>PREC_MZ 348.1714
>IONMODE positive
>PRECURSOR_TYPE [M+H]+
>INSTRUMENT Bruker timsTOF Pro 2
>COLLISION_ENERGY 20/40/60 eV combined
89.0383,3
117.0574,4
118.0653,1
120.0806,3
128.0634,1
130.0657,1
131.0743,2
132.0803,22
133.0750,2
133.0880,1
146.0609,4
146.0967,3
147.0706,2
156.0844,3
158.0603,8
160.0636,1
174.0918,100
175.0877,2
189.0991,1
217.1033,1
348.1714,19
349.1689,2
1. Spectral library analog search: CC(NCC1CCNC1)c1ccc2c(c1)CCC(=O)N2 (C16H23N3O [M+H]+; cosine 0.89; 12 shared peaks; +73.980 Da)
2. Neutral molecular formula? C21H21N3O2
3. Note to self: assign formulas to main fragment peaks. 174.0918 C11H12NO+; 158.0603 C10H8NO+; 146.0609 C9H8NO+; 132.0803 C9H10N+; 117.0574 C8H7N+
4. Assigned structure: n1(C)c(C(=O)NC(C)c2ccc3c(c2)CCC(=O)N3)cc2ccccc21
